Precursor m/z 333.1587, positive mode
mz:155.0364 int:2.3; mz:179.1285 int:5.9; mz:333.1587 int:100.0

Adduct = [M+H]+
Formula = C16H21ClN6
Smiles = Cc1cc(N(C)C)nc(N2CCN(c3ccc(Cl)cn3)CC2)n1
Instrument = Orbitrap ID-X
Collision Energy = NCE 20%
